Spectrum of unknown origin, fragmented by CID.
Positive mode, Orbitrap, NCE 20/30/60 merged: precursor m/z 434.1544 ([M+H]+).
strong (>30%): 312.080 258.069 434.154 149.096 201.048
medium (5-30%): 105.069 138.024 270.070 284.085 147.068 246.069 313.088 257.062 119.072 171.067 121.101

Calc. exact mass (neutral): 433.1460
Which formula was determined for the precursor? C24H24N3O3S+
MS2 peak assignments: 312.080 C16H14N3O2S+; 258.069 C13H12N3OS+; 201.048 C11H9N2S+; 149.096 C10H13O+; 105.069 C8H9+
Can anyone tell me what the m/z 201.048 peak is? C11H9N2S+
What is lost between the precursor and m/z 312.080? C8H10O
Formula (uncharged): C24H23N3O3S
How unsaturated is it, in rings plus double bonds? 15
What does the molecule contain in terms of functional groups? amide, benzene ring, thiazole, pyrimidine
Write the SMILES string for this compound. c1(C)cc(=O)n2c(-c3ccc(NC(=O)C(C)Oc4cc(C)ccc4C)cc3)csc2n1
